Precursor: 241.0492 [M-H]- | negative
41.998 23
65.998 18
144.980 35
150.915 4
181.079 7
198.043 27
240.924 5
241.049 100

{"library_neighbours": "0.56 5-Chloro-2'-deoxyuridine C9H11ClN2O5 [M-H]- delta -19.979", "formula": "C9H11ClN4O2", "rdbe": "6", "class": "Organoheterocyclic compounds > Diazines > Pyrimidines and pyrimidine derivatives", "smiles": "N=C1CCCN1Cc1nc(O)nc(O)c1Cl", "name": "Tipiracil", "instrument": "Orbitrap ID-X", "collision_energy": "merged NCE 20/30/60"}
